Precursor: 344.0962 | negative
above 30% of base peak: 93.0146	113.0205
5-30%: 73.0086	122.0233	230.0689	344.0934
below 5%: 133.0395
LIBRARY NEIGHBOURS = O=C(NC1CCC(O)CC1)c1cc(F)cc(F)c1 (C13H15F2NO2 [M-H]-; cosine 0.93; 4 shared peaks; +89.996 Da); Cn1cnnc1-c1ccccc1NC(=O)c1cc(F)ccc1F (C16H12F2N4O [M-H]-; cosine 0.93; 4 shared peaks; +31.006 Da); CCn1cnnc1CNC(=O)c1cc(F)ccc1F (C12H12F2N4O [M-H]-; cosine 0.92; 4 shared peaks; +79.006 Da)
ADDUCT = [M-H]-
FORMULA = C16H13F2N5O2
PRECURSOR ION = C16H12F2N5O2-
FRAGMENTS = 230.0689 C10H8N5O2-; 113.0205 C6H3F2-; 93.0146 C6H2F-
SMILES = c1c(NC(=O)c2c(F)cccc2F)ccc(OC)c1-n1nnnc1C
INSTRUMENT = Bruker timsTOF Pro 2
COLLISION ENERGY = 20/40/60 eV combined
CCS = 255.3
